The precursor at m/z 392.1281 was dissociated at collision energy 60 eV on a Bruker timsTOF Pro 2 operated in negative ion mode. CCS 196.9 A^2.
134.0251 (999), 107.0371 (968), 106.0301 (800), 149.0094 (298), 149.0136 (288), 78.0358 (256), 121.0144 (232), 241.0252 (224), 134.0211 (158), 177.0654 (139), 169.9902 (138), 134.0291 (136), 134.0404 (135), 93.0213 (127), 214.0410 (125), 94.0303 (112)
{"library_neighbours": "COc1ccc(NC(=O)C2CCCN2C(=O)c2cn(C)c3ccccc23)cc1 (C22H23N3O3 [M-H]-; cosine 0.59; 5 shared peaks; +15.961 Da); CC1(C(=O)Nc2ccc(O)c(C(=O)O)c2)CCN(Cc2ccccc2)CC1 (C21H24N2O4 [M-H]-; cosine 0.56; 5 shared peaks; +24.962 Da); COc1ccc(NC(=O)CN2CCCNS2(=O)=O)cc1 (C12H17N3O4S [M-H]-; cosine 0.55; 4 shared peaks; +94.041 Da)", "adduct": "[M-H]-", "candidate_formulas": "C21H19F4NO2 (+0.5 ppm), C18H23N3O5S (-1.2 ppm), C13H23F4N3O4S (+2.1 ppm), C19H19N7OS (-4.6 ppm), C17H24N5O2PS (-8.8 ppm); 132 CHNOPSFCl formulas within 10 ppm", "formula": "C18H23N3O5S", "smiles": "CCOc1ccc(NC(=O)c2cccnc2OCC)cc1S(=O)(=O)N(C)C"}
